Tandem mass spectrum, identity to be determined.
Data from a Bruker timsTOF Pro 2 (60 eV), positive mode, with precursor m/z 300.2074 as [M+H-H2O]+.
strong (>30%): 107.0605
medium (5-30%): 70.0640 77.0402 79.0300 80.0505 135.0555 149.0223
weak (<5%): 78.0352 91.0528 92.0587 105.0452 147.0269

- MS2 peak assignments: 135.0555 C7H7N2O+; 107.0605 C6H7N2+; 79.0300 C4H3N2+
- formula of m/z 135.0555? C7H7N2O+
- Which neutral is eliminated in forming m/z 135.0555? C11H19N
- What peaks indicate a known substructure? 70.0640 = pyrrolinium (proline/pyrrolidine immonium)
- Molecular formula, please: C18H27N3O2
- Structure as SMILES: c1nccc(CCC(=O)N2CCCC2C2CCCCC2(C)O)n1
